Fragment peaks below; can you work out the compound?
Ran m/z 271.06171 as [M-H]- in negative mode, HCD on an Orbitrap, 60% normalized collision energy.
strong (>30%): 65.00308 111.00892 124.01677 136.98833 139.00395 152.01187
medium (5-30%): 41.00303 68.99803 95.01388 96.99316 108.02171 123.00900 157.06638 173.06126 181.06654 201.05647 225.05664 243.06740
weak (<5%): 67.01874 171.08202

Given [M-H]-, one obtains M = 271.06171 + 1.0073 = 272.0690 Da.
Candidate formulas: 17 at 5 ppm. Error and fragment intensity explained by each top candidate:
C8H12N6O3S -0.6 ppm, 65%
C10H15F3O3S -1.5 ppm, 88%
C15H12O5 +1.9 ppm, 100%
C12H13FO6 -2.3 ppm, 94%
C13H14F2O2S +2.7 ppm, 99%
Fragment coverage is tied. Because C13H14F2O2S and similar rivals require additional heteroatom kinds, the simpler C15H12O5 is chosen (+1.9 ppm; RDBE 10).
Annotated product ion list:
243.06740 C14H11O4-, loss of carbon monoxide (CO)
152.01187 C7H4O4-, loss of C8H7O
139.00395 C6H3O4-, loss of C9H8O
136.98833 C6HO4-, loss of C9H10O
124.01677 C6H4O3-, loss of C9H7O2
111.00892 C5H3O3-, loss of C10H8O2
95.01388 C5H3O2-, loss of C10H8O3
Rough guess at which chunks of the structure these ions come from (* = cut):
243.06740 *CC(Oc1cc(O)c(O)c(O)c1*)c1ccccc1
152.01187 *C(=O)c1c(*)cc(O)c(O)c1O
139.00395 *Oc1cc(O)c(O)c(O)c1*
136.98833 *Oc1cc(O)c(O)c(O)c1*
Annotated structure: (2S)-dihydrobaicalein (C15H12O5), O=C1CC(c2ccccc2)Oc2cc(O)c(O)c(O)c21
